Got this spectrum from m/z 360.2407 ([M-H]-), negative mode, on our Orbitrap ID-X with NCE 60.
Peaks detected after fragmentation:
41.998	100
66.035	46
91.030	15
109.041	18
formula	C19H31N5O2
fragments	109.041 C5H5N2O-, 66.035 C4H4N-, 41.998 CNO-
diagnostic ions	41.998 = cyanate
groups	amide, tertiary amine, piperidine
smiles	CN1CCC(N2CCC(CCNC(=O)c3ccc(C(N)=O)[nH]3)CC2)CC1
